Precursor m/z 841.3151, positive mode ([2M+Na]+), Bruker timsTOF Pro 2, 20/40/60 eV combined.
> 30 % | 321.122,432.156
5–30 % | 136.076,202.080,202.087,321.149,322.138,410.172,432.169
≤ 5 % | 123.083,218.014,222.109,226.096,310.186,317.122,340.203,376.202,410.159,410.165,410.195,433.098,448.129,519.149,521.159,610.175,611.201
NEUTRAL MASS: 409.1638
FORMULA: C22H23N3O5
FRAGMENTS: 321.122 C19H17N2O3+, 202.087 C12H12NO2+, 136.076 C8H10NO+
SMILES: COC(=O)CNC(=O)c1ccc(NC(=O)c2ccc(N3CCCCC3=O)cc2)cc1
